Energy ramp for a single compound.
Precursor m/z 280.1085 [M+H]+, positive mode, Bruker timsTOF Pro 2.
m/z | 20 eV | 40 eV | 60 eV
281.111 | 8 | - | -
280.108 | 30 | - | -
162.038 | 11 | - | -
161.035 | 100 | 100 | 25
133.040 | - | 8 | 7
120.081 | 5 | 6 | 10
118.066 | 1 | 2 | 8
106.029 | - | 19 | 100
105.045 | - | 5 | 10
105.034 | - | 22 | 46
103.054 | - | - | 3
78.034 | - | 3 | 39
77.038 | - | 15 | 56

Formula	C16H13N3O2
Smiles	O=C(c1cc(-c2ccco2)[nH]n1)N1CCc2ccccc21
